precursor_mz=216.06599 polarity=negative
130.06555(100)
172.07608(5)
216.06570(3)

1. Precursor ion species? [M-H]-
2. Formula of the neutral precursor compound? C12H11NO3
3. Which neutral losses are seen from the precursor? CO2 (carbon dioxide) to 172.07608
4. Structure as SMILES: c1ccc(-c2noc(C)c2C(=O)O)c(C)c1
5. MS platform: Orbitrap ID-X
6. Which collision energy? NCE 20%
